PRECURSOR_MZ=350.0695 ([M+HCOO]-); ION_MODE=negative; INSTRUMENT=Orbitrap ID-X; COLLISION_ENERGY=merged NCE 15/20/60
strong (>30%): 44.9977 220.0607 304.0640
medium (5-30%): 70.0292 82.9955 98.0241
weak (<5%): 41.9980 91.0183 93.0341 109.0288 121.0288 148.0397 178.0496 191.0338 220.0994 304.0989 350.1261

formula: C15H15NO4S
smiles: CC(O)(CNC(=O)c1ccc2c(c1)OCO2)c1cccs1
